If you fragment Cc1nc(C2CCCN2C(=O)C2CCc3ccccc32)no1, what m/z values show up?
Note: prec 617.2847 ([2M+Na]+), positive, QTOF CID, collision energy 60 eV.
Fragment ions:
 m/z (Th)     Abund     label
=============================
   68.050        22    C4H6N+
   70.064       134    C4H8N+
  120.080        31   C8H10N+
  132.054       126   C7H6N3+
  189.066        80 C10H9N2O2+
  320.136       999 C17H19N3NaO2+
CCS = 238.1
